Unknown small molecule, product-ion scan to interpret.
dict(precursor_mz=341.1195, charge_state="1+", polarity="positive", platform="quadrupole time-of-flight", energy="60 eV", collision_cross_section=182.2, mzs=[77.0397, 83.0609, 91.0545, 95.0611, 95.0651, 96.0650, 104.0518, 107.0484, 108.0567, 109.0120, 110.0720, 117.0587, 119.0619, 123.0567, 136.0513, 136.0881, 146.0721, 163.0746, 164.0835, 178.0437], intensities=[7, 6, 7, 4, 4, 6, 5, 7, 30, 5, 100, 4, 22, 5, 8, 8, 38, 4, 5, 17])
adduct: [M+H]+
neutral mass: 340.1106
fragments: 178.0437 C8H8N3S+, 146.0721 C8H8N3+, 136.0881 C7H10N3+, 136.0513 C6H6N3O+, 119.0619 C7H7N2+, 110.0720 C5H8N3+, 108.0567 C5H6N3+, 77.0397 C6H5+
diagnostic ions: 77.0397 = phenyl
formula: C16H16N6OS
rdbe: 12
groups: lactam, thioether, benzene ring, pyrazole
smiles: Cn1cc(N2CCC(Sc3ncn(-c4ccccc4)n3)C2=O)cn1
